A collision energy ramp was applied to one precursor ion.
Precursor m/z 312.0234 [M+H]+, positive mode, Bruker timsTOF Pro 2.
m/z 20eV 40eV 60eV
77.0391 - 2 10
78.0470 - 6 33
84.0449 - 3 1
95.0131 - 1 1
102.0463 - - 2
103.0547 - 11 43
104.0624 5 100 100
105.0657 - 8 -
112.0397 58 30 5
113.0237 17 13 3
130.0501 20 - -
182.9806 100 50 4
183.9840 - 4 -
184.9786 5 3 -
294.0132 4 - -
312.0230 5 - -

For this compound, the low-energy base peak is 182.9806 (C8H8Br+) and the high-energy base peak is 104.0624 (C8H8+).
{"fragments": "182.9806 C8H8Br+; 130.0501 C5H8NO3+; 113.0237 C5H5O3+; 112.0397 C5H6NO2+; 104.0624 C8H8+; 103.0547 C8H7+; 78.0470 C6H6+; 77.0391 C6H5+", "formula": "C13H14BrNO3", "smiles": "C(=O)(O)C1CC1C(=O)NC(C)c1cccc(Br)c1"}
